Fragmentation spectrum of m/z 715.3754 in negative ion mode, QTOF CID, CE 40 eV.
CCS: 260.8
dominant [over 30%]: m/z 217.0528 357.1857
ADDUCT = [2M-H]-
FORMULA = C18H23FN6O
SMILES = CN1CCC2(CCN(C(=O)NCc3nc(-c4ccc(F)cc4)n[nH]3)C2)C1
